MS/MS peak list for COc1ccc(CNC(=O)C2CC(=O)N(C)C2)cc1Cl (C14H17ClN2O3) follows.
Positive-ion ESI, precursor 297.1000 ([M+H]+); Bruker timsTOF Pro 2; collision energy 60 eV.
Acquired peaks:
155.026 100
77.040 93
105.034 46
112.009 6
98.061 3
111.002 3
91.055 3
125.015 2
140.003 2
106.065 2
Collision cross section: 169.6
